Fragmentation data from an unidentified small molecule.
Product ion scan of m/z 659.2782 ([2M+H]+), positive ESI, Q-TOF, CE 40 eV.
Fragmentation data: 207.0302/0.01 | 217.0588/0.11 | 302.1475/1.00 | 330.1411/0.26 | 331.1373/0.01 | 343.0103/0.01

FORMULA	C15H18F3N3O2
SMILES	FC(F)(F)c1cccnc1C(=O)N1CCNC(=O)C1CC(C)C
